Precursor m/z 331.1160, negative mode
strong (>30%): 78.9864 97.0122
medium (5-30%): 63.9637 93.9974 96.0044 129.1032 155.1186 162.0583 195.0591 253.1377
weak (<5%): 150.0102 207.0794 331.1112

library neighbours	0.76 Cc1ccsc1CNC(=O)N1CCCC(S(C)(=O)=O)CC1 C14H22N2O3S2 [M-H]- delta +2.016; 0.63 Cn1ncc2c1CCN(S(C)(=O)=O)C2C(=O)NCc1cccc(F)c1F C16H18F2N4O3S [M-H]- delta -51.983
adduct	[M-H]-
neutral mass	332.1228
formula	C14H24N2O3S2
smiles	CCC(C)C(NS(C)(=O)=O)C(=O)NC(C)Cc1cccs1
instrument	Bruker timsTOF Pro 2
collision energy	40 eV
ccs	178.0
